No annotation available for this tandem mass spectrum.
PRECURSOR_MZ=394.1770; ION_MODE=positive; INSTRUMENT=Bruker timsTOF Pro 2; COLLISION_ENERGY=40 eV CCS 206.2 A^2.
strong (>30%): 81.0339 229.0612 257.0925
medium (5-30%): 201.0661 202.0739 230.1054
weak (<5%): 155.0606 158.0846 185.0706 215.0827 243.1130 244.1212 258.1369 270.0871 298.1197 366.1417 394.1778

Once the [M+H]+ adduct is accounted for, M = 394.1770 - 1.0073 = 393.1697 Da.
With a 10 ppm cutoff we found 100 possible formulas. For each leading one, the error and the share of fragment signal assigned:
C15H23N9O2S +0.5 ppm, 100%
C20H28NO5P -2.0 ppm, 100%
C22H23N3O4 +2.2 ppm, 100%
Fragment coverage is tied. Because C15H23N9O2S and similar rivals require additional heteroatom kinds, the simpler C22H23N3O4 is chosen (+2.2 ppm; RDBE 13).
Peak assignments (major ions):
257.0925 C14H13N2O3+, loss of C8H11NO
230.1054 C13H14N2O2+, loss of C9H10NO2
229.0612 C12H9N2O3+, loss of C10H15NO
201.0661 C11H9N2O2+, loss of C11H15NO2
81.0339 C5H5O+, loss of C17H19N3O3
Substructure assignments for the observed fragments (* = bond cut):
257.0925 *C(=O)c1ccc(-n2ncc(C(=O)OCC)c2C)cc1
230.1054 *c1ccc(-n2ncc(C(=O)OCC)c2C)cc1
229.0612 *OC(=O)c1cnn(-c2ccc(C(*)=O)cc2)c1C
201.0661 *OC(=O)c1cnn(-c2ccc(*)cc2)c1C
Match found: C22H23N3O4 / CCOC(=O)c1cnn(-c2ccc(C(=O)N(Cc3ccco3)C3CC3)cc2)c1C
